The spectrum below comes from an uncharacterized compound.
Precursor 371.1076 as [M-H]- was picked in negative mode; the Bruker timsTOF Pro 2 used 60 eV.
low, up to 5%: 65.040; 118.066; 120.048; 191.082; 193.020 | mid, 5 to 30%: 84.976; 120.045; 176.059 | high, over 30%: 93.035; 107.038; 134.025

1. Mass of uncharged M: 372.1144
2. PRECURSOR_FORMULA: C19H19N2O4S-
3. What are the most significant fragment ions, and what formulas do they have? 191.082 C10H11N2O2-, 176.059 C9H8N2O2-, 134.025 C7H4NO2-, 120.045 C7H6NO-, 118.066 C8H8N-, 107.038 C6H5NO-, 93.035 C6H5O-, 84.976 C3HOS-
4. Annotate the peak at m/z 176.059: C9H8N2O2-
5. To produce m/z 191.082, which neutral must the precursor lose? C9H8O2S
6. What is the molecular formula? C19H20N2O4S
7. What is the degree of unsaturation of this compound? 11
8. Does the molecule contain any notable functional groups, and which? amide, methoxy, thioether, benzene ring
9. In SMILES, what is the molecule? COc1ccc(NC(=O)C2CSCN2C(=O)COc2ccccc2)cc1
